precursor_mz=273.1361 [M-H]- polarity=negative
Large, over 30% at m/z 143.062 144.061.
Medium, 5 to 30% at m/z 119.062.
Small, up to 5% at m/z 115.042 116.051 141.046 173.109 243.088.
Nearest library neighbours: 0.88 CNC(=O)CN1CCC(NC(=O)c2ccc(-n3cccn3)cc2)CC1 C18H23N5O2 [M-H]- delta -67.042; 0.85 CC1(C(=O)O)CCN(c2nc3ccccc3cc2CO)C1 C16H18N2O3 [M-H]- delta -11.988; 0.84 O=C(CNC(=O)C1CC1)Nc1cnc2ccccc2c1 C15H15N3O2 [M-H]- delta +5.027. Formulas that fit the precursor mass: C14H18N4O2 (+1.5 ppm), C9H21F3N4S (-1.9 ppm), C9H18F4N4O (+6.2 ppm), C13H22O6 (+6.3 ppm); 12 CHNOPSFCl formulas within 10 ppm. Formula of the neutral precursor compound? C14H18N4O2. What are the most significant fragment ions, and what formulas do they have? 119.062 C7H7N2-; 116.051 C8H6N-. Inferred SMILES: CCN(C)c1cccc(Nc2cc(=O)n(C)c(=O)[nH]2)c1. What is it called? 6-({3-[ethyl(methyl)amino]phenyl}amino)-3-methyl-1,2,3,4-tetrahydropyrimidine-2,4-dione. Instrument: Bruker timsTOF Pro 2. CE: 60 eV. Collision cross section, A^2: 169.5.
